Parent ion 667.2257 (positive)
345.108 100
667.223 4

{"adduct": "[2M+Na]+", "neutral_mass": "322.1178", "formula": "C16H14N6O2", "instrument": "Bruker timsTOF Pro 2", "collision_energy": "20 eV", "ccs": "239.2"}
